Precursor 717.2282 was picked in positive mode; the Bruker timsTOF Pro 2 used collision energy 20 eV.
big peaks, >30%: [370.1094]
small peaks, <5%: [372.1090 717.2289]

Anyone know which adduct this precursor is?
[2M+Na]+
What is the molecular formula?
C18H21NO4S
